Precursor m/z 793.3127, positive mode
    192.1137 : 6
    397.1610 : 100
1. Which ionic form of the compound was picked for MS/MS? [2M+H]+
2. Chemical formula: C17H19F3N6O2
3. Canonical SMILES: FC(F)(F)c1cc(C)nc(C(=O)N2CCC(C3CC3)C2c2n[nH]c(=O)n2C)n1
4. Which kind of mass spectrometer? Bruker timsTOF Pro 2
5. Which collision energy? 40 eV
6. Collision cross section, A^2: 265.3
